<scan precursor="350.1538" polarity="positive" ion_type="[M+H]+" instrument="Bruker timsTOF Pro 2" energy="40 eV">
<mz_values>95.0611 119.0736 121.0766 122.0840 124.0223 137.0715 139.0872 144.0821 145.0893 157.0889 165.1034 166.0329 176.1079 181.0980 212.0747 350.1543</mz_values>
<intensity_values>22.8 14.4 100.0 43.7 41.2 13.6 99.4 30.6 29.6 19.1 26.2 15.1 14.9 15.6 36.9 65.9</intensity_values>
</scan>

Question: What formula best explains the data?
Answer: C17H23N3O3S
Question: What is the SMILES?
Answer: CCS(=O)(=O)c1ccccc1N1CCOC(Cn2cc(C)cn2)C1
